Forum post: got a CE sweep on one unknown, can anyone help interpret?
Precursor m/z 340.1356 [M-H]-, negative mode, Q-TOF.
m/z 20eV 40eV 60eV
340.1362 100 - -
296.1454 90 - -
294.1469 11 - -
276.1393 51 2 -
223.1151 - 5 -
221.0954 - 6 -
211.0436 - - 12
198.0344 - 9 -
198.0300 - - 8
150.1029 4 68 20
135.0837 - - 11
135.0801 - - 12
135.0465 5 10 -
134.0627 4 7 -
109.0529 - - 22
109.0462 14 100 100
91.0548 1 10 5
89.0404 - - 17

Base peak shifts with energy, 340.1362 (C20H19FNO3-) first, then 109.0462 (C7H6F-) at the top of the ramp.
Question: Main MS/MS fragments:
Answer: 296.1454 C19H19FNO-; 276.1393 C19H18NO-; 109.0529 C6H7NO-; 109.0462 C7H6F-
Question: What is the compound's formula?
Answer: C20H20FNO3
Question: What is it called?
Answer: 2-[3-({1-[(3-fluorophenyl)methyl]cyclobutyl}carbamoyl)phenyl]acetic acid
Question: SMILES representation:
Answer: O=C(O)Cc1cccc(C(=O)NC2(Cc3cccc(F)c3)CCC2)c1
